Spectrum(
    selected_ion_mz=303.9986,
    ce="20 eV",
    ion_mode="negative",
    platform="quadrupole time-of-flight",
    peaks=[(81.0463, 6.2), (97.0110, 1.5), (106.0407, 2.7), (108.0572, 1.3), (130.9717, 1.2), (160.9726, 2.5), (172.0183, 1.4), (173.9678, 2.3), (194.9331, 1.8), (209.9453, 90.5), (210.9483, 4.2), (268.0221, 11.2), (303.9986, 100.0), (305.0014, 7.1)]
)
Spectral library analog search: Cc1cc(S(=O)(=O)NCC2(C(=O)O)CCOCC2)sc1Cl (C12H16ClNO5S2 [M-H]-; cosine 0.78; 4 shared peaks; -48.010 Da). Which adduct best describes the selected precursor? [M-H]-. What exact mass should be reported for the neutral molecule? 305.0059. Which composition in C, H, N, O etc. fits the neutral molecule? C10H12ClN3O2S2. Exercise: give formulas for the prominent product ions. 268.0221 C10H10N3O2S2-, 209.9453 C5H5ClNO2S2-, 81.0463 C4H5N2-. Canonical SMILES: Cc1cc(S(=O)(=O)NCc2c[nH]nc2C)sc1Cl.
